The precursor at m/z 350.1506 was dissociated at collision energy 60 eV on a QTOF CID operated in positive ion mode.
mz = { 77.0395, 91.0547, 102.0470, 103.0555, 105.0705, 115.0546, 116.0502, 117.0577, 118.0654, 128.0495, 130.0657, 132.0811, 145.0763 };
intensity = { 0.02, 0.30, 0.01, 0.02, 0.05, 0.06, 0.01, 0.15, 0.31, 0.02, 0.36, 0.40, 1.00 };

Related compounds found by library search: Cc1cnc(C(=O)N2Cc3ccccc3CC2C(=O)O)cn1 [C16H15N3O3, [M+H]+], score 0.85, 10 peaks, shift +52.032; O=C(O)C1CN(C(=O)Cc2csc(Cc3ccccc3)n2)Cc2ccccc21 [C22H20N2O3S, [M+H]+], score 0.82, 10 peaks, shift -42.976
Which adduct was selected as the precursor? [M+H]+
Elemental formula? C20H19N3O3
Exercise: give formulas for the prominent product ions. 145.0763 C9H9N2+; 132.0811 C9H10N+; 130.0657 C9H8N+; 118.0654 C8H8N+; 91.0547 C7H7+
Key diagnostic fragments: 91.0547 = benzyl/tropylium
Tentative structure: Cn1nc(CC(=O)N2Cc3ccccc3CC2C(=O)O)c2ccccc21
